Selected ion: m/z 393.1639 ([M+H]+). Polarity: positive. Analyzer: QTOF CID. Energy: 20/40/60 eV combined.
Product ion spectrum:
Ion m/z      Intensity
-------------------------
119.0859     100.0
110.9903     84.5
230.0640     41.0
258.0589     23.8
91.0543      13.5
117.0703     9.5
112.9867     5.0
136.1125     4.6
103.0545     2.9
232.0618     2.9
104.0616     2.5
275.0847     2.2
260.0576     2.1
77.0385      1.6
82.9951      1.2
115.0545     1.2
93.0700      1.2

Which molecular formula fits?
C23H24N2O2S
Resolved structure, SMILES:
Cc1cccc(C(C)NC(=O)C(Cc2ccccc2)NC(=O)c2cccs2)c1
